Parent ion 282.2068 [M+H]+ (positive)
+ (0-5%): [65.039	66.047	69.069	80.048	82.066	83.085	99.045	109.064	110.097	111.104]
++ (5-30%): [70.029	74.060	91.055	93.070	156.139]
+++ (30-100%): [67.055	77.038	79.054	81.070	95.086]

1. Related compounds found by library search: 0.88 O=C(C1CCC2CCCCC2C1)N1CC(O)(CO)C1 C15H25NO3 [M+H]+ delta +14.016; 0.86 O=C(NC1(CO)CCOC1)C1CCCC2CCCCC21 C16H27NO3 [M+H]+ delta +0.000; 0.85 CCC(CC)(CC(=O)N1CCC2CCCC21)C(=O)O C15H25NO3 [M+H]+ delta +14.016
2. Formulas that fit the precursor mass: C16H27NO3 (+1.5 ppm), C14H29F2NS (+2.3 ppm), C11H28ClN5O (+4.6 ppm), C9H24FN7O2 (+7.0 ppm), C14H24FN5 (-7.3 ppm); 8 CHNOPSFCl formulas within 10 ppm
3. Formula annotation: C16H27NO3
4. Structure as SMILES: O=C(CCC1(O)CCC1)N1CCOC2(CCCCC2)C1
5. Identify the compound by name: 3-(1-hydroxycyclobutyl)-1-{1-oxa-4-azaspiro[5.5]undecan-4-yl}propan-1-one
6. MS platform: Bruker timsTOF Pro 2
7. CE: 60 eV
8. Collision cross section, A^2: 169.9
